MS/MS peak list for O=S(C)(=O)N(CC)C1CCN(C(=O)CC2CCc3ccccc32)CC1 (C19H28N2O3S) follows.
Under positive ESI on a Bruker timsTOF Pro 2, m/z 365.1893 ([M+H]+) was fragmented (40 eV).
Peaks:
84.0819 (50.1) <C5H10N+>
91.0554 (2.6) <C7H7+>
115.0554 (7.1) <C9H7+>
117.0705 (100.0) <C9H9+>
207.1168 (6.0)
CCS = 185.4
